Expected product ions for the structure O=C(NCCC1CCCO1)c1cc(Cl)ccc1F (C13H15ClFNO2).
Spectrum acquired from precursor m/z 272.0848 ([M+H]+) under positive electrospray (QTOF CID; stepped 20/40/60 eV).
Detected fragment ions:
79.0544 / 12 C6H7+
81.0699 / 23 C6H9+
128.9907 / 38 C6H3ClF+
156.9859 / 100 C7H3ClFO+
174.0123 / 30 C7H6ClFNO+
186.0123 / 15 C8H6ClFNO+
272.0850 / 16 C13H16ClFNO2+
CCS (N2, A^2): 158.0
